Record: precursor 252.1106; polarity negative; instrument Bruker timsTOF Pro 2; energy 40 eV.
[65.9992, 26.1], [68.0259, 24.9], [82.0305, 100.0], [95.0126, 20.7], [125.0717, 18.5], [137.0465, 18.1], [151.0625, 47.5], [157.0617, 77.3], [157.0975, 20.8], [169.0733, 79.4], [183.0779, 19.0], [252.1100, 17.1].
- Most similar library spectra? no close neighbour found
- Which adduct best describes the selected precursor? [M-H]-
- Empirical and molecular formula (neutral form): C10H15N5O3
- Suggested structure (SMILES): O=C(c1c[nH]nn1)N1CCN(CCOC)C(=O)C1
